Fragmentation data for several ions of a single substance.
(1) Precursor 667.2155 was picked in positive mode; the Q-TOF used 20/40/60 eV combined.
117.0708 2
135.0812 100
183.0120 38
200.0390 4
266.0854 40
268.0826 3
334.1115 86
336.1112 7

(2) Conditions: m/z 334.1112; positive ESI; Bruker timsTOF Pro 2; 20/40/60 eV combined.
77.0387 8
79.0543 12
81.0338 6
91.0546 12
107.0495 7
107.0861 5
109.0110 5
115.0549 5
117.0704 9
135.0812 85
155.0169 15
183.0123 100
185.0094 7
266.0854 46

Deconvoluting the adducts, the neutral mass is 333.1041 from 667.2155 as [2M+H]+; 333.1039 from 334.1112 as [M+H]+.
Composition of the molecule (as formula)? C17H19NO4S. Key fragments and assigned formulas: from the [2M+H]+ precursor, 334.1115 C17H20NO4S+; 266.0854 C13H16NO3S+; 183.0120 C8H7O3S+; 135.0812 C9H11O+. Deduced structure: C1CCCN(C(=O)c2cccc(S(C)(=O)=O)c2)C1c1ccco1.
